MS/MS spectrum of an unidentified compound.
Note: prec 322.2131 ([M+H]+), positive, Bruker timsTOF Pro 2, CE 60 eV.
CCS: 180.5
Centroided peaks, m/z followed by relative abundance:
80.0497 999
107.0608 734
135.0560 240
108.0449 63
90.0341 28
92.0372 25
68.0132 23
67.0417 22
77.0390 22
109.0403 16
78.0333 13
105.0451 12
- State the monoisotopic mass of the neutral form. 321.2052
- Elemental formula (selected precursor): C17H28N3O3+
- Formula: C17H27N3O3
- Predicted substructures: amide, alcohol, pyrazole
- Structure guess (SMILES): CC(CC)n1ncc(C(=O)NCC2(O)CCOCC2)c1C1CC1
- Substance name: 1-(butan-2-yl)-5-cyclopropyl-N-[(4-hydroxyoxan-4-yl)methyl]-1H-pyrazole-4-carboxamide
